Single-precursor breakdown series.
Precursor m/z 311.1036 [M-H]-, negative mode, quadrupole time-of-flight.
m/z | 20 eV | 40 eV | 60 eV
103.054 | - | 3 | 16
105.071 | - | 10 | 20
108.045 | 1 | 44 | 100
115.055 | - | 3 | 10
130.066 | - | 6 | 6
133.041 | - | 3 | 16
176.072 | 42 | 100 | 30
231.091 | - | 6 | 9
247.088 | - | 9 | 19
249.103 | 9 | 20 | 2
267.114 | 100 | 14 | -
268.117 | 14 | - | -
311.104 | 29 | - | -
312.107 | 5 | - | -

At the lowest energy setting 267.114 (C16H15N2O2-) is the base peak; at the highest, 108.045 (C6H6NO-) is.
Q: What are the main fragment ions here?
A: 267.114 C16H15N2O2-, 249.103 C16H13N2O-, 247.088 C16H11N2O-, 176.072 C10H10NO2-, 133.041 C7H5N2O-, 115.055 C9H7-, 108.045 C6H6NO-, 105.071 C8H9-
Q: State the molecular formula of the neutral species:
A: C17H16N2O4
Q: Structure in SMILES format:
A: Cc1ccc(C(=O)N2Cc3ccccc3CC2C(=O)O)c(=O)[nH]1
